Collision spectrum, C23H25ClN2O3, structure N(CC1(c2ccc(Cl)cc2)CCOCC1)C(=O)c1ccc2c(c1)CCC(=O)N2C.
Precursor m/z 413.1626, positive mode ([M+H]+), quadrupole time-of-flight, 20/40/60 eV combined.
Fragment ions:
117.0579 (3) 132.0814 (5) 142.0656 (2) 160.0763 (7) 188.0714 (100) 413.1633 (4)
CCS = 204.5
